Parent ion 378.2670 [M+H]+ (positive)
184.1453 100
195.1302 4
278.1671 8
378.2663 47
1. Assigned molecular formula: C20H32FN5O
2. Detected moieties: tertiary amine; aniline nitrogen; urea; benzene ring; piperidine; piperazine; aryl fluoride
3. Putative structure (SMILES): c1ccc(NC2CCN(C(=O)NC(C)CN3CCN(C)CC3)CC2)c(F)c1
4. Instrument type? Bruker timsTOF Pro 2
5. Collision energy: 20 eV
6. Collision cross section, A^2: 198.7
